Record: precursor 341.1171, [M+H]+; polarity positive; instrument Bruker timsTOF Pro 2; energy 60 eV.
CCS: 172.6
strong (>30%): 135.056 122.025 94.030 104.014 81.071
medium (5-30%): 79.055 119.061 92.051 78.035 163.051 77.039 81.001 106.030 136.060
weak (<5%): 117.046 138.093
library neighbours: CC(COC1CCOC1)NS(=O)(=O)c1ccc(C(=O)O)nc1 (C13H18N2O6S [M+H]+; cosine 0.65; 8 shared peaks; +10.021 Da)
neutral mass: 340.1093
candidate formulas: C15H20N2O5S (+1.6 ppm), C16H22ClN2O2P (-2.7 ppm), C18H19F3OS (-3.1 ppm); 83 CHNOPSFCl formulas within 10 ppm
formula: C15H20N2O5S
precursor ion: C15H21N2O5S+
fragments: 135.056 C7H7N2O+, 122.025 C6H4NO2+, 94.030 C5H4NO+
groups: carboxylic acid; amide; sulfone; pyridine
smiles: C1CCCC(S(C)(=O)=O)C1N(C)C(=O)c1cccc(C(=O)O)n1
